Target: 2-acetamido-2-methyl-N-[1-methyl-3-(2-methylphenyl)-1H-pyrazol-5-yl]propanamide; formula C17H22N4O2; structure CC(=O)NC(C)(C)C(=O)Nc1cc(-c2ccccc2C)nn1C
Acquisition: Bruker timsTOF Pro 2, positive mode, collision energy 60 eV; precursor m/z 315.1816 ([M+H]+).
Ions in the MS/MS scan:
91.0553(38%)
97.0769(21%)
128.0626(13%)
130.0660(100%)
132.0812(22%)
144.0823(34%)
146.0847(13%)
156.0693(18%)
157.0773(26%)
171.0924(55%)
172.0983(53%)
173.0969(64%)
188.1189(69%)
198.1036(56%)
228.1503(57%)
